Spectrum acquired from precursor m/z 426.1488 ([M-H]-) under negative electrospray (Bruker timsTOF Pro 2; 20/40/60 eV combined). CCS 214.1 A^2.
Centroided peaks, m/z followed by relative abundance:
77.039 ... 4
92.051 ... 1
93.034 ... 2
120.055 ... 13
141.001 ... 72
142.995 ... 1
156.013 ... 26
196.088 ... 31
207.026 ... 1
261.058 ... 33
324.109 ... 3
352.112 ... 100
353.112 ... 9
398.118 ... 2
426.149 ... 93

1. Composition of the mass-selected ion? C22H24N3O4S-
2. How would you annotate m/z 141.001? C6H5O2S-
3. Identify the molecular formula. C22H25N3O4S
4. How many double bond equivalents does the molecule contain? 12
5. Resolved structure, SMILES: CCOC(=O)C(NS(=O)(=O)c1ccccc1)c1c(C)nn(Cc2ccccc2)c1C
6. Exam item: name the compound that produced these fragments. ethyl 2-benzenesulfonamido-2-(1-benzyl-3,5-dimethyl-1H-pyrazol-4-yl)acetate
